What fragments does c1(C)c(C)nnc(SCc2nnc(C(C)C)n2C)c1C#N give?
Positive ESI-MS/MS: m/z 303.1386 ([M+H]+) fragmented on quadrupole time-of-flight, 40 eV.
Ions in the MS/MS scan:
{"peakList": [[82.066,0.05],[84.081,0.27],[94.066,0.12],[95.073,0.11],[108.081,0.10],[110.071,0.04,"C5H8N3+"],[110.097,0.05],[124.087,0.04,"C6H10N3+"],[138.103,1.00,"C7H12N3+"],[170.076,0.33,"C7H12N3S+"],[200.094,0.04],[269.151,0.05]]}
